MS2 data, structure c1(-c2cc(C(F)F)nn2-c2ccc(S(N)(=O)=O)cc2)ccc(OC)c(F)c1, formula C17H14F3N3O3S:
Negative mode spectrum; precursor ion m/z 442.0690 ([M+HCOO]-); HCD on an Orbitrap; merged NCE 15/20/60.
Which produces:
Mass,norm. int.
396.0617,999
332.1009,24
317.0773,59
316.0694,39
302.0663,216
297.0713,46
277.0646,97
276.0571,33
266.0728,73
250.0539,20
249.0615,23
226.0353,65
160.0199,22
136.0200,180
64.9699,23
